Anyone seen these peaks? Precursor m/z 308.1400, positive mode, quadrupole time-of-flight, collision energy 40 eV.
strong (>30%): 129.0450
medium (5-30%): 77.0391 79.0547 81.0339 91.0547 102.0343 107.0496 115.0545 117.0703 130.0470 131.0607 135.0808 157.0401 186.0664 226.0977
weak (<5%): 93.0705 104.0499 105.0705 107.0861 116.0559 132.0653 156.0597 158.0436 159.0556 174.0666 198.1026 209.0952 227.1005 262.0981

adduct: [M+H]+
formula: C18H17N3O2
smiles: C1CCC(c2ccco2)N(C(=O)c2nncc3ccccc23)C1
name: 1-[2-(furan-2-yl)piperidine-1-carbonyl]phthalazine
